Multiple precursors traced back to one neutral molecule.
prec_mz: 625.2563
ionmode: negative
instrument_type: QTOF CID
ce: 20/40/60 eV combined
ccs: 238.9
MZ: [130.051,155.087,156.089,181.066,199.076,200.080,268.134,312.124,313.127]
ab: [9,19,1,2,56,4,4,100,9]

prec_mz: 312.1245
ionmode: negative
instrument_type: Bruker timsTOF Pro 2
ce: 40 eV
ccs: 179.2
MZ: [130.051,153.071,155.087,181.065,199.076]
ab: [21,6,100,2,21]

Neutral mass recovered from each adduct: 313.1318 from 625.2563 as [2M-H]-, 313.1318 from 312.1245 as [M-H]-.
Molecular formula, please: C18H19NO4. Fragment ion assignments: from the [M-H]- precursor, 155.087 C12H11-, 153.071 C12H9-, 130.051 C5H8NO3-. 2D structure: O=C(O)C1COCCN1C(=O)CCc1ccc2ccccc2c1.
